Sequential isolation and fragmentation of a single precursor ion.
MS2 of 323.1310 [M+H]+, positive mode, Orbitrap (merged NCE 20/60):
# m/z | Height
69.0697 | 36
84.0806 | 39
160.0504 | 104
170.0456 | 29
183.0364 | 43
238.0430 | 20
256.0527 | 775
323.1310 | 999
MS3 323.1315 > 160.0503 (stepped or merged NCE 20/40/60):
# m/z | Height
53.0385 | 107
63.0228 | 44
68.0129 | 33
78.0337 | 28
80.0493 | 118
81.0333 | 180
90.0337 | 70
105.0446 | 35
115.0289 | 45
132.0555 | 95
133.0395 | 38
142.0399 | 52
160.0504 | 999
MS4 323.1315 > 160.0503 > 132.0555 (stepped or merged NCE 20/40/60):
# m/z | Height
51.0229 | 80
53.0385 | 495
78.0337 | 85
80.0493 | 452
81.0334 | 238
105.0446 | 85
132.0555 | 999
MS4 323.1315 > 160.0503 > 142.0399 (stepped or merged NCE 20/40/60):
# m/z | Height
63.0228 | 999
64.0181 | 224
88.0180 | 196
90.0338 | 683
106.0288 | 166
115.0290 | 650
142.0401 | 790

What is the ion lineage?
C15H17F2N4O2+ -(C7H11F2NO)-> C8H6N3O+ -(CO)-> C7H6N3+
C15H17F2N4O2+ -(C7H11F2NO)-> C8H6N3O+ -(H2O)-> C8H4N3+
Formula	C15H16F2N4O2
Smiles	n1(-c2ccc(OC(F)F)cc2)cnc(C(=O)N2CCCCC2)n1
